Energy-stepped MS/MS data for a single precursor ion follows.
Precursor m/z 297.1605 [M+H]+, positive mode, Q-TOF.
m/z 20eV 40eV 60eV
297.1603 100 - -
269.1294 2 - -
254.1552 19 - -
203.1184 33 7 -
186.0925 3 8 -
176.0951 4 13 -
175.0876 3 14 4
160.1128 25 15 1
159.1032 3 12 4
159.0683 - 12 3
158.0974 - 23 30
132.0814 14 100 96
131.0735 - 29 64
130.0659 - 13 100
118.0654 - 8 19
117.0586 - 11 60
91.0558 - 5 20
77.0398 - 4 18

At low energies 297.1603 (C18H21N2O2+) dominates the spectrum; 130.0659 (C9H8N+) does so at high energies.
Formula: C18H20N2O2
Smiles: c1cc(C(N)=O)c2c(c1)N(CCOc1ccccc1)CCC2
